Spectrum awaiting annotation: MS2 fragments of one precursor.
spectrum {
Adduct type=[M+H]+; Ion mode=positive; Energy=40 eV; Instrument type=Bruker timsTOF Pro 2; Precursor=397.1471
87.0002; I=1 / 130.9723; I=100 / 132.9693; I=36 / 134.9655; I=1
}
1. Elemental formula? C18H25ClN4O2S
2. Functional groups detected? amide, tertiary amine, piperazine, thiophene, aryl chloride
3. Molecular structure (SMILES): CC(C)(C)c1noc(CCC(=O)N2CCN(Cc3ccc(Cl)s3)CC2)n1
